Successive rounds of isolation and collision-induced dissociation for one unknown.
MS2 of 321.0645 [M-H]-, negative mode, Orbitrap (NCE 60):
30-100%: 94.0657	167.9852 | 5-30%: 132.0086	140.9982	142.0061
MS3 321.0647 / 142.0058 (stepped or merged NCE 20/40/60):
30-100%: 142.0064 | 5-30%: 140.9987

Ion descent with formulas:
C15H14ClN2O4-, minus C9H9NO3 gives C6H5ClNO-
{"formula": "C15H15ClN2O4", "smiles": "Cc1cc(C(=O)Nc2ccc(OCC(=O)O)c(Cl)c2)c(C)[nH]1", "name": "2-[2-chloro-4-(2,5-dimethyl-1H-pyrrole-3-amido)phenoxy]acetic acid"}
